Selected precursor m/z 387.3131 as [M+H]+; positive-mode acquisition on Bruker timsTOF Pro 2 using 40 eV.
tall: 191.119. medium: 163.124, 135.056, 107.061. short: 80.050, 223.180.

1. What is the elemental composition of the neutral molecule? C23H38N4O
2. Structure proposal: CC(C)Cn1ncc(C(=O)N2CCC(CCCN3CCCC3)CC2)c1C1CC1
